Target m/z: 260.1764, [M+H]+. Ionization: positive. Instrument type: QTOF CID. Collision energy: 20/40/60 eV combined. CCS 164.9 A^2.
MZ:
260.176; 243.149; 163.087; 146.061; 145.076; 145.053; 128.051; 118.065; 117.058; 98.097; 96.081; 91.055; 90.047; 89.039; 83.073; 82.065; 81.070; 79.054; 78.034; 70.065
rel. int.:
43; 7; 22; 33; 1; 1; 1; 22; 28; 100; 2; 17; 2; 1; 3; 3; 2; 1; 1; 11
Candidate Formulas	C12H22FN3O2 (-1.9 ppm), C15H21N3O (+2.6 ppm), C13H26NO2P (-3.8 ppm), C8H18FN9 (+8.5 ppm); 6 CHNOPSFCl formulas within 10 ppm
Formula	C15H21N3O
Neutral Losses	H3N (ammonia) to 243.149
Smiles	CC1NCCCC1NC(=O)c1cccnc1C1CC1
